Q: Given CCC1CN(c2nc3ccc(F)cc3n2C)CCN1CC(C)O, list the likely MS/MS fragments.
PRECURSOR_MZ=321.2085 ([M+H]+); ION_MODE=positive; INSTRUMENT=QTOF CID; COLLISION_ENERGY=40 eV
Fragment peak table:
data <- data.frame(mz = c(84.0807, 98.0967, 102.0919, 112.1123, 150.0594, 151.0668, 156.1387, 164.0747, 165.0724, 166.0778, 177.0687, 178.0782, 190.0787, 191.0866, 192.0935, 217.1014, 218.1079, 220.1249, 246.1402, 321.2086),
  y = c(155, 54, 131, 41, 93, 68, 90, 53, 101, 247, 44, 315, 71, 75, 1000, 45, 60, 666, 395, 97),
  annotation = c("C5H10N+", "C6H12N+", "C5H12NO+", "C7H14N+", "C8H7FN2+", "C8H8FN2+", "C9H18NO+", NA, NA, "C8H9FN3+", NA, "C9H9FN3+", "C10H9FN3+", NA, "C10H11FN3+", NA, "C12H13FN3+", "C12H15FN3+", "C14H17FN3+", "C17H26FN4O+"))
CCS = 173.4
